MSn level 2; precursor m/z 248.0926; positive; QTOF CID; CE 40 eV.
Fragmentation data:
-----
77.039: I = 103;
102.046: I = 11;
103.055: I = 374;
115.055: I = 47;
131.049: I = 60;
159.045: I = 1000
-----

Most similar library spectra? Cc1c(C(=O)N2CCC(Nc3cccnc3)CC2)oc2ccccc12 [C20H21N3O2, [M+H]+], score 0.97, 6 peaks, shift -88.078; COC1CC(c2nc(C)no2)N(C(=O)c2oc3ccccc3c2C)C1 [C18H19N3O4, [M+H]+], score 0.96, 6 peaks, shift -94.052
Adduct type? [M+H]+
Give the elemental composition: C13H13NO4
Any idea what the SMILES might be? Cc1c(C(=O)NC(C)C(=O)O)oc2ccccc12
